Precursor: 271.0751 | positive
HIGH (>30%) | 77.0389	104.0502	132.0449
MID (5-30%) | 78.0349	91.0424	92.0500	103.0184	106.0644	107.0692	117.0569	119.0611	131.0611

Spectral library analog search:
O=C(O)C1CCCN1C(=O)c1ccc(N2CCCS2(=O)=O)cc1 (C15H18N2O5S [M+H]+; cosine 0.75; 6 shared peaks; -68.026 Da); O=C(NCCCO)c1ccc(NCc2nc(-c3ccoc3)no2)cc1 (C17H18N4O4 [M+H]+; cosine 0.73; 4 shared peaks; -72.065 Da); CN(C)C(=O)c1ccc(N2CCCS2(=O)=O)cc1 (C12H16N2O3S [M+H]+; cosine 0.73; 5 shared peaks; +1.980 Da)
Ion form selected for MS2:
[M+H]+
Monoisotopic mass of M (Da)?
270.0674
Which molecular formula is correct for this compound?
C11H14N2O4S
Fingerprint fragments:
77.0389 = phenyl
Structure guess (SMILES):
CONC(=O)c1ccc(N2CCCS2(=O)=O)cc1
Which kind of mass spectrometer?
Bruker timsTOF Pro 2
Which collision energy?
60 eV
CCS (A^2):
160.6
